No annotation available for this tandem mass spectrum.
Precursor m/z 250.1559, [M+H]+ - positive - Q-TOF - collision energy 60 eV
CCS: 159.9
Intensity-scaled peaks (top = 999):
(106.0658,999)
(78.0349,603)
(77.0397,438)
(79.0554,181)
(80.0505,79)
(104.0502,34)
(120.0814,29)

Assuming [M+H]+, what neutral mass results? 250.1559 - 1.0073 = 249.1486 Da.
Searched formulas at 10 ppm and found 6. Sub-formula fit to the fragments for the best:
C10H20FN3O3 -1.0 ppm, 52%
C11H24NO3P -3.0 ppm, 0%
C13H19N3O2 +3.6 ppm, 100%
C12H24ClNO2 -3.7 ppm, 0%
C8H20ClN7 +7.0 ppm, 0%
Fragment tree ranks C13H19N3O2 first (+3.6 ppm, RDBE 6).
Fragment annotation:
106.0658 C7H8N+, loss of C6H12N2O2
104.0502 C7H6N+, loss of C6H14N2O2
80.0505 C5H6N+, loss of C8H14N2O2
78.0349 C5H4N+, loss of C8H16N2O2
77.0397 C6H5+, loss of C7H15N3O2
Here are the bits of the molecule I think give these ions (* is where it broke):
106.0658 *c1ncccc1CC
104.0502 *c1ncccc1CC
80.0505 *c1cccnc1*
78.0349 *c1cccnc1*
The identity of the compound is CCc1cccnc1C(=O)NCC1CNCCO1, formula C13H19N3O2.
